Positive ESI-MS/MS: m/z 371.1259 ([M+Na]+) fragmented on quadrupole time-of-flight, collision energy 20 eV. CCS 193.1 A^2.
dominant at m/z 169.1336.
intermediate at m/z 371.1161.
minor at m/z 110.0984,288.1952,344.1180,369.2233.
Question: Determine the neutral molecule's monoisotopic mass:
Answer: 348.1353
Question: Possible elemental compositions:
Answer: C13H14F2N10 (-1.2 ppm), C17H21ClN4O2 (+4.0 ppm), C12H27ClFN2O4P (-4.1 ppm), C14H21FN2O7 (+9.8 ppm); 80 CHNOPSFCl formulas within 10 ppm
Question: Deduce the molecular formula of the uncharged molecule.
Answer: C17H21ClN4O2
Question: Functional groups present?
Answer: amide, tertiary amine, benzene ring, piperazine, aryl chloride
Question: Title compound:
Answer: 1-(4-{[5-(4-chlorophenyl)-1,2,4-oxadiazol-3-yl]methyl}piperazin-1-yl)-2-methylpropan-1-one
Question: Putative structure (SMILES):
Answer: CC(C)C(=O)N1CCN(Cc2noc(-c3ccc(Cl)cc3)n2)CC1
